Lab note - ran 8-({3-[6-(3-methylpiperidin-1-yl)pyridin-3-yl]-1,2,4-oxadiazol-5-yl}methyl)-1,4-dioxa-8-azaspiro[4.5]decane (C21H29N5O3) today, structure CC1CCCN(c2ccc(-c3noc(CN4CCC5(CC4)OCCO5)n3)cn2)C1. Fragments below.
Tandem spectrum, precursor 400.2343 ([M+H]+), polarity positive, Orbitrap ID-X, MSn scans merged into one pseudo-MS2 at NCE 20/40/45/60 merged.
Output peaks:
202.134/100.0
400.234/95.2
156.102/68.4
132.055/39.8
55.054/31.3
99.044/22.8
42.034/14.0
121.039/12.9
76.018/11.6
55.018/6.6
103.029/6.4
286.167/5.7
